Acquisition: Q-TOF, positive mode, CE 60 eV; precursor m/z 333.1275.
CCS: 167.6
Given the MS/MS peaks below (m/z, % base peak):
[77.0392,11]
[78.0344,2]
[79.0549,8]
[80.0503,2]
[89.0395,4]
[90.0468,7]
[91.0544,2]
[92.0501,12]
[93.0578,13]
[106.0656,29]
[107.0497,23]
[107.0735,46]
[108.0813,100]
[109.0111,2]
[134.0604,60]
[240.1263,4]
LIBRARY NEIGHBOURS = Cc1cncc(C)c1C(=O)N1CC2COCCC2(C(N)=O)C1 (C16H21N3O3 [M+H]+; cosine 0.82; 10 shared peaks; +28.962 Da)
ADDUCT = [M+H]+
NEUTRAL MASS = 332.1195
CANDIDATE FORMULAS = C10H20N8OS2 (+0.2 ppm), C17H20N2O3S (+2.3 ppm), C14H16N6O4 (-9.3 ppm); 74 CHNOPSFCl formulas within 10 ppm
FORMULA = C17H20N2O3S
DIAGNOSTIC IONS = 91.0544 = benzyl/tropylium, 77.0392 = phenyl
SMILES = CCS(=O)(=O)c1ccc(CNC(=O)Cc2ccncc2C)cc1
